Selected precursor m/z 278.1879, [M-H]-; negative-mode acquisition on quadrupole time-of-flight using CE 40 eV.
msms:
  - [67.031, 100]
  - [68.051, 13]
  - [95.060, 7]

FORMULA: C15H25N3O2
PRECURSOR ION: C15H24N3O2-
FRAGMENTS: 95.060 C5H7N2-, 68.051 C4H6N-, 67.031 C3H3N2-
GROUPS: amide, pyrazole
SMILES: CCn1nccc1C(=O)NCC1CCOC1C(C)(C)C
